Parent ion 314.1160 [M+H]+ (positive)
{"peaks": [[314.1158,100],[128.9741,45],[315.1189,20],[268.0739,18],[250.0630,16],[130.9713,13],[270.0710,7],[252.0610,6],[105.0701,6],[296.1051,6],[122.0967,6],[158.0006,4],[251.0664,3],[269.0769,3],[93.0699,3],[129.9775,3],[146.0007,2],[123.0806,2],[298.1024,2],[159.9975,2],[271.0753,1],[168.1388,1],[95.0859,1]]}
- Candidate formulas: C8H20ClN7O2S (-0.2 ppm), C10H17F2N3O6 (+0.6 ppm), C15H20ClNO4 (+2.0 ppm), C21H15NO2 (-5.0 ppm), C11H24NO5PS (-8.2 ppm); 45 CHNOPSFCl formulas within 10 ppm
- Formula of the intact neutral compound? C15H20ClNO4
- Fragmentation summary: 296.1051 C15H19ClNO3+, 268.0739 C13H15ClNO3+, 250.0630 C13H13ClNO2+, 128.9741 C5H2ClO2+, 105.0701 C8H9+
- Determine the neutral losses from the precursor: H2O (water) to 296.1051, C2H6O (ethanol) to 268.0739
- Equivalents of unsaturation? 6
- Assigned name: 7-(2-chlorofuran-3-carbonyl)-3-ethoxy-7-azaspiro[3.5]nonan-1-ol
- Proposed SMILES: CCOC1CC(O)C12CCN(C(=O)c1ccoc1Cl)CC2
- Instrument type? Bruker timsTOF Pro 2
- Which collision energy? 20 eV
- Collision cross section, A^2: 170.1
